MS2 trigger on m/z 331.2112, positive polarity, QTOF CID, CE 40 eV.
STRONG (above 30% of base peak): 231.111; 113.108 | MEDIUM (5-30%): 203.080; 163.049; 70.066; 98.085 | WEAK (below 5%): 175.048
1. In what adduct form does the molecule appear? [M+H]+
2. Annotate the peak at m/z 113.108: C6H13N2+
3. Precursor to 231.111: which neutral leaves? C5H12N2
4. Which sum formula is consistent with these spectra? C16H25F3N4
5. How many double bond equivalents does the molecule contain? 5
6. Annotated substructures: tertiary amine; aniline nitrogen; pyridine; piperazine; trifluoromethyl
7. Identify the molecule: N-[2-methyl-4-(4-methylpiperazin-1-yl)butan-2-yl]-5-(trifluoromethyl)pyridin-2-amine
8. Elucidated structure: n1cc(C(F)(F)F)ccc1NC(C)(C)CCN1CCN(C)CC1
